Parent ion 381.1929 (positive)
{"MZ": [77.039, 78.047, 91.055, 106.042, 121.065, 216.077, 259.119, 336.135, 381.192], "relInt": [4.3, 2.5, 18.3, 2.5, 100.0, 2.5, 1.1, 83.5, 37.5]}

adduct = [M+H]+
neutral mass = 380.1848
candidate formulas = C13H26ClFN8O2 (+1.3 ppm), C21H24N4O3 (+2.1 ppm), C21H27ClF2N2 (+6.7 ppm); 69 CHNOPSFCl formulas within 10 ppm
formula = C21H24N4O3
fragments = 336.135 C19H18N3O3+; 121.065 C8H9O+; 91.055 C7H7+; 77.039 C6H5+
neutral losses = C2H7N (dimethylamine or ethylamine) to 336.135
groups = amide; methoxy; tertiary amine; benzene ring; pyridine
name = N-[2-(dimethylamino)ethyl]-N-[(3-methoxyphenyl)methyl]-5-(pyridin-3-yl)-1,2-oxazole-3-carboxamide
smiles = COc1cccc(CN(CCN(C)C)C(=O)c2cc(-c3cccnc3)on2)c1
instrument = Bruker timsTOF Pro 2
collision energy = stepped 20/40/60 eV
ccs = 197.2
